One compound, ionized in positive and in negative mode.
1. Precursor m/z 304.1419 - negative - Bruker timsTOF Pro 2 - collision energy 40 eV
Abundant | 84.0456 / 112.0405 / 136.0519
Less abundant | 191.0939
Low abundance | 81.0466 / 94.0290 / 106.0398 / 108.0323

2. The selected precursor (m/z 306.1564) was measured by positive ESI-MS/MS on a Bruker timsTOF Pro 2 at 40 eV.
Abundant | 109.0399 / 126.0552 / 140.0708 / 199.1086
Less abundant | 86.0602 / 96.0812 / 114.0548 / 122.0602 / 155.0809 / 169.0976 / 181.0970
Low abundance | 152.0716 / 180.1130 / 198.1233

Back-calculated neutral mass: 305.1492 from 304.1419 as [M-H]-, 305.1491 from 306.1564 as [M+H]+.
{"formula": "C14H19N5O3", "fragments": "from the [M-H]- precursor, 191.0939 C9H11N4O-, 136.0519 C6H6N3O-, 112.0405 C5H6NO2-, 84.0456 C4H6NO-", "smiles": "C1(=O)CC(C(=O)NC)CN1C1CN(C(=O)c2cn[nH]c2C)C1", "name": "N-methyl-1-[1-(5-methyl-1H-pyrazole-4-carbonyl)azetidin-3-yl]-5-oxopyrrolidine-3-carboxamide"}
